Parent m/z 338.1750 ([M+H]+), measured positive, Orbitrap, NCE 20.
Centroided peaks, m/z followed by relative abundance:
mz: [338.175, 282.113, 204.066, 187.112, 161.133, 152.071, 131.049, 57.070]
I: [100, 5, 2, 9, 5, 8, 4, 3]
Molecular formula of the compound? C21H23NO3. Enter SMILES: CC(C)(C)c1ccc(C=CC(=O)Nc2ccc3c(c2)OCCO3)cc1.
